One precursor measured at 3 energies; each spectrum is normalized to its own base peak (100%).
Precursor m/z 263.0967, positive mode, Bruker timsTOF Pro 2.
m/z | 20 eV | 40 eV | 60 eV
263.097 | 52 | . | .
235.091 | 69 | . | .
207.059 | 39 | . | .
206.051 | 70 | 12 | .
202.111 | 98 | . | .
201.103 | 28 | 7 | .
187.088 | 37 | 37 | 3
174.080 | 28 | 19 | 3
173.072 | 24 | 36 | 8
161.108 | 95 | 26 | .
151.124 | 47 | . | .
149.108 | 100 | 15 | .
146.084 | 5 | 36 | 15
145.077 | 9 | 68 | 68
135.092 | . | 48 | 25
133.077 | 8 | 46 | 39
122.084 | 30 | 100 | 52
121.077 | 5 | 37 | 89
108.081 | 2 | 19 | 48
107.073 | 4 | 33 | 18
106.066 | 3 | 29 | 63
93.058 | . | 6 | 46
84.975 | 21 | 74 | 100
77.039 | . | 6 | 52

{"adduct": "[M+H]+", "fragments": "161.108 C10H13N2+, 151.124 C9H15N2+, 149.108 C9H13N2+, 146.084 C9H10N2+, 145.077 C9H9N2+, 135.092 C8H11N2+, 133.077 C8H9N2+, 122.084 C7H10N2+", "formula": "C12H14N4OS", "smiles": "CCNc1cc(C)ccc1NC(=O)c1csnn1"}
